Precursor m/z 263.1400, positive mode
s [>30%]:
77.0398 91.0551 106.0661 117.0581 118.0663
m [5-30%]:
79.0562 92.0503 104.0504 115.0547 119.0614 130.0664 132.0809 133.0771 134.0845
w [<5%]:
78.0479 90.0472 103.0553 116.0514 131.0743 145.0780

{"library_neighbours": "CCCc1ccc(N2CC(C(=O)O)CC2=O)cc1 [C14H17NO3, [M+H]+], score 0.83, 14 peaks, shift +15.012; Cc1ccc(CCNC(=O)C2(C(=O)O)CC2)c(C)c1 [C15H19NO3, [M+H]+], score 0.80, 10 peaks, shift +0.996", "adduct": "[M+H]+", "neutral_mass": "262.1317", "formula": "C14H18N2O3", "fragments": "118.0663 C8H8N+, 117.0581 C8H7N+, 106.0661 C7H8N+, 91.0551 C7H7+, 77.0398 C6H5+", "smiles": "CCOC(=O)CNC1CC(=O)N(c2ccccc2)C1", "instrument": "Bruker timsTOF Pro 2", "collision_energy": "60 eV", "ccs": "223.4"}
